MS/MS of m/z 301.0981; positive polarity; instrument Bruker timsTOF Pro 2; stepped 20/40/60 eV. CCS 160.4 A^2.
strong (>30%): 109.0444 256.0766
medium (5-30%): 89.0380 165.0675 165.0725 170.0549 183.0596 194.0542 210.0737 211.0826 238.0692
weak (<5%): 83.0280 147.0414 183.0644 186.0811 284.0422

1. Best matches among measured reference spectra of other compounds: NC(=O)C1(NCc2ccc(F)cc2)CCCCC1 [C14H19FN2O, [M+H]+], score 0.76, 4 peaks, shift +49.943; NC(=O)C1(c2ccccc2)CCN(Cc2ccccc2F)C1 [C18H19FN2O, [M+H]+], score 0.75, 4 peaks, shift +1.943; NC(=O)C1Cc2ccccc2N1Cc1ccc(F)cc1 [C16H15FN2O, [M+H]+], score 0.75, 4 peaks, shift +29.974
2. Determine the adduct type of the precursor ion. [M+H]+
3. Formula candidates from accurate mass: C16H13FN2O3 (-0.7 ppm), C12H12N8S (+0.9 ppm), C9H18FN2O6P (+7.2 ppm); 50 CHNOPSFCl formulas within 10 ppm
4. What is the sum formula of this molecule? C16H13FN2O3
5. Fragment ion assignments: 109.0444 C7H6F+; 89.0380 C7H5+
6. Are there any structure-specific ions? 109.0444 = fluorobenzyl
7. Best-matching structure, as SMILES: n1(CC(=O)NCc2ccc(F)cc2)c(=O)oc2ccccc21
